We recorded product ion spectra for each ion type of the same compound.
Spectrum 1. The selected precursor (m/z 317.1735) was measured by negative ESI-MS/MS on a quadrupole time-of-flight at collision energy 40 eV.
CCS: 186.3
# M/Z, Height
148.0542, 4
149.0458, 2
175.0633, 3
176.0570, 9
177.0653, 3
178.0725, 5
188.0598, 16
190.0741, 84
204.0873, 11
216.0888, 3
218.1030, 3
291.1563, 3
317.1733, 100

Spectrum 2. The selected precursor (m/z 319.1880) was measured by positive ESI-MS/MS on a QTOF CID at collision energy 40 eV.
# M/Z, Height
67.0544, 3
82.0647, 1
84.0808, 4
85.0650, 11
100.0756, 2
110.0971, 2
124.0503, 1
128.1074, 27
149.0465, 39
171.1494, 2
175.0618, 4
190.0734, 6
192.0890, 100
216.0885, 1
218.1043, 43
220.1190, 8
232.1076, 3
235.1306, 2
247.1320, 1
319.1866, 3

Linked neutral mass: 318.1808 from 317.1735 as [M-H]-; 318.1807 from 319.1880 as [M+H]+
Formula: C15H22N6O2
Fragments: from the [M+H]+ precursor, 218.1043 C10H12N5O+; 192.0890 C8H10N5O+; 149.0465 C6H5N4O+; 128.1074 C7H14NO+; 85.0650 C5H9O+
Smiles: Cn1ncc2c(=O)[nH]c(N3CCN(CC4CCCO4)CC3)nc21
Name: 1-methyl-6-{4-[(oxolan-2-yl)methyl]piperazin-1-yl}-1H,4H,5H-pyrazolo[3,4-d]pyrimidin-4-one
